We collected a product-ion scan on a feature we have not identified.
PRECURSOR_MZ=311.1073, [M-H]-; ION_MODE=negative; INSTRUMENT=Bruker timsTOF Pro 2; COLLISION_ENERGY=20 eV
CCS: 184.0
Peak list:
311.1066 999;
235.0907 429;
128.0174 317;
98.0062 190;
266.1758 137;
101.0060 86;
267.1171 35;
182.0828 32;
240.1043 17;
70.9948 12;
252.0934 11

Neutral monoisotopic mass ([M-H]-): 311.1073 + 1.0073 = 312.1146 Da
Mass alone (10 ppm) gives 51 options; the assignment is C14H20N2O4S, error +0.6 ppm, RDBE 6.
MS2 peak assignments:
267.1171 C13H19N2O2S-, loss of carbon dioxide (CO2)
235.0907 C12H15N2OS-, loss of C2H4O3
182.0828 C9H12NO3-, loss of C5H7NOS
128.0174 C5H6NOS-, loss of C9H13NO3
98.0062 C4H4NS-, loss of C10H15NO4
Interpreted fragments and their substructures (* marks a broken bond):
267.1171 *C1(NC(=O)c2scnc2COC)CCCCCC1
235.0907 *Cc1ncsc1C(=O)NC1(*)CCCCCC1
182.0828 *C(=O)NC1(C(=O)O)CCCCCC1
128.0174 *c1scnc1COC
In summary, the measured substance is COCc1ncsc1C(=O)NC1(C(=O)O)CCCCCC1, of composition C14H20N2O4S.
